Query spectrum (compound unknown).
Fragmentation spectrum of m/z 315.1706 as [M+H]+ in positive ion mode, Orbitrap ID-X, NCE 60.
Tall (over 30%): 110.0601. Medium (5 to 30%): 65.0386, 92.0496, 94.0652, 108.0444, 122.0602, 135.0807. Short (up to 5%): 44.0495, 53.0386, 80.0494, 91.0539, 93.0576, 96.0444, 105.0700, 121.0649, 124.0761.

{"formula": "C18H22N2O3", "name": "3-(3-METHOXYPHENYL)-N-[(2-METHOXYPYRIDIN-3-YL)METHYL]-N-METHYLPROPANAMIDE", "smiles": "COc1cccc(CCC(=O)N(C)Cc2cccnc2OC)c1"}
